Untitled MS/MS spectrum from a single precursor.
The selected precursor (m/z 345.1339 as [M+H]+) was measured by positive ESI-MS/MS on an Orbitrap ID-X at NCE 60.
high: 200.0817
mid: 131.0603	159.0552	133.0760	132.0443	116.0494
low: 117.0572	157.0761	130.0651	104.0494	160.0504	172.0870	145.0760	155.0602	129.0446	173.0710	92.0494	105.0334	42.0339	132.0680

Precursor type [M+H]+; M(neutral) = 345.1339 - 1.0073 = 344.1266 Da.
The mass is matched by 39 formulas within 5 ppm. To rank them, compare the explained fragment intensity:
C10H14F2N10O2 -0.9 ppm, 100%
C15H16F4N4O +1.7 ppm, 100%
C20H16N4O2 -2.0 ppm, 100%
C11H18FN8O2P -2.4 ppm, 100%
C13H13FN10O +2.4 ppm, 100%
Tie-break: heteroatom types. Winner C20H16N4O2 (-2.0 ppm, RDBE 15); runner-up C10H14F2N10O2 needs more element kinds.
Product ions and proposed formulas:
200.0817 C11H10N3O+, loss of C9H7NO
159.0552 C9H7N2O+, loss of C11H10N2O
157.0761 C10H9N2+, loss of C10H8N2O2
130.0651 C9H8N+, loss of C11H9N3O2
117.0572 C8H7N+, loss of C12H10N3O2
116.0494 C8H6N+, loss of C12H11N3O2
Annotation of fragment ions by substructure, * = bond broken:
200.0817 *C(=O)Nc1cc(C)nn1-c1ccccc1
157.0761 *c1cc(C)nn1-c1ccccc1
Result: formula C20H16N4O2, SMILES Cc1cc(NC(=O)c2cc(-c3ccccc3)on2)n(-c2ccccc2)n1
